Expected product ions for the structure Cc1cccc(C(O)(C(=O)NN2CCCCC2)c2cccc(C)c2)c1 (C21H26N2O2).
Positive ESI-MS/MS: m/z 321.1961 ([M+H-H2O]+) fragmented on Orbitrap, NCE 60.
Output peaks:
5-30% | 208.1119,195.1165,55.0540
above 30% of base peak | 194.0961,180.0931,165.0697,99.0913,84.0804
